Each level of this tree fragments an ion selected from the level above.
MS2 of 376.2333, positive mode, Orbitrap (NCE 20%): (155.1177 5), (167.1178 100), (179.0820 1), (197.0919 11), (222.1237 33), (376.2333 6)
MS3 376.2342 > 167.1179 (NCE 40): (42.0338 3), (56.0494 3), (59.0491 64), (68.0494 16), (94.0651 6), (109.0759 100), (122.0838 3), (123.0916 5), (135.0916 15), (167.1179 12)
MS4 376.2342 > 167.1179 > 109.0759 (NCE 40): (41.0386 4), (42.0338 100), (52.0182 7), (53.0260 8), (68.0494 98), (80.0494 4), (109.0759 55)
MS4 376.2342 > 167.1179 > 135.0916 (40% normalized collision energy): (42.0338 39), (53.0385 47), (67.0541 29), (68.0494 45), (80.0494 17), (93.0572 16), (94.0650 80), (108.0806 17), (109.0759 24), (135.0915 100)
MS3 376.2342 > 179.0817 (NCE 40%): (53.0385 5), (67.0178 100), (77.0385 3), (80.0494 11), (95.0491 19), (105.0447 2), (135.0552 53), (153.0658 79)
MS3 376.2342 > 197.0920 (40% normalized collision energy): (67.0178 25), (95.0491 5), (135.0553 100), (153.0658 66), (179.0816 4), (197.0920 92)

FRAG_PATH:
C19H30N5O3+ -(C10H15N3O2)-> C9H15N2O+ -(C3H6O)-> C6H9N2+
C19H30N5O3+ -(C10H15N3O2)-> C9H15N2O+ -(CH4O)-> C8H11N2+
C19H30N5O3+ -(C10H19N3O)-> C9H11N2O2+
adduct	[M+H]+
formula	C19H29N5O3
smiles	COCCn1nc(C)c(CN(C)C(=O)c2n[nH]c3c2CC(C)OC3C)c1C
